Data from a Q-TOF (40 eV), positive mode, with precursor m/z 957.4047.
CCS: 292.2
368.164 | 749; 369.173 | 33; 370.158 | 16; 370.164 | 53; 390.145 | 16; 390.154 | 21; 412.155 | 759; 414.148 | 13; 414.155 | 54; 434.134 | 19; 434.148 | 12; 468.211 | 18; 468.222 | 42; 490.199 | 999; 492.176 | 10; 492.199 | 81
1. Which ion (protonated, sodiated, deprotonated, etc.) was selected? [2M+Na]+
2. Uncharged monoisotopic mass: 467.2090
3. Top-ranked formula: C22H33N3O6S
4. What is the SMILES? COc1ccc(S(=O)(=O)N2CCCCC2)cc1NC(=O)C1CCCN1C(=O)OC(C)(C)C
